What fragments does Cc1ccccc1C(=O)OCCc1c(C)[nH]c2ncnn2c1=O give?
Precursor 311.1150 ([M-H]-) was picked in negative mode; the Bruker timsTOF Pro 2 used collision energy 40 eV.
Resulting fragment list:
{175.063, 60} (C8H7N4O-)
{135.045, 1000} (C8H7O2-)
{91.055, 961} (C7H7-)
Ion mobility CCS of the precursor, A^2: 247.9
